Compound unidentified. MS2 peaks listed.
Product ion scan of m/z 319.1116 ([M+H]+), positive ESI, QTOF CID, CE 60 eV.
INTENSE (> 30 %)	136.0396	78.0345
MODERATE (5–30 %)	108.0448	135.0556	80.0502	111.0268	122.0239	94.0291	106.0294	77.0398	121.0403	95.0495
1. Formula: C16H18N2O3S
2. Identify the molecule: 4-(2-methoxypyridine-3-carbonyl)-3-(5-methylfuran-2-yl)thiomorpholine
3. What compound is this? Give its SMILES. O(C)c1ncccc1C(=O)N1CCSCC1c1ccc(C)o1
